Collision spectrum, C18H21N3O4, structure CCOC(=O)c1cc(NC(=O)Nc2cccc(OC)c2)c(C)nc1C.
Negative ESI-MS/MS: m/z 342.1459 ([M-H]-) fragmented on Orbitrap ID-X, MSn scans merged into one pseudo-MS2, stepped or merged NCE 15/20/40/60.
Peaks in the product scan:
tall, over 30%: [193.098 120.069 164.059]
medium, 5 to 30%: [107.037 122.061 122.048 119.061]
short, up to 5%: [342.145]
